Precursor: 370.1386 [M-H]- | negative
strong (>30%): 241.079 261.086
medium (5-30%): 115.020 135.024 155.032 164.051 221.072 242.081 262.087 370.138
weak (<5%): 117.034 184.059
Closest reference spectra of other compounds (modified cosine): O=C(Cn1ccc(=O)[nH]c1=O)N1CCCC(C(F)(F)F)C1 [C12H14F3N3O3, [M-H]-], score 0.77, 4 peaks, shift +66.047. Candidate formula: C17H20F3N3O3. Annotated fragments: 261.086 C11H12F3N2O2-; 241.079 C11H11F2N2O2-; 155.032 C8H5F2O-. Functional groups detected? urea, benzene ring, trifluoromethyl. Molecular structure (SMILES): Cc1noc(C)c1CN(C)C(=O)NCc1cccc(OCC(F)(F)F)c1. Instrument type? Bruker timsTOF Pro 2. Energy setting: stepped 20/40/60 eV. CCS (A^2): 186.7.
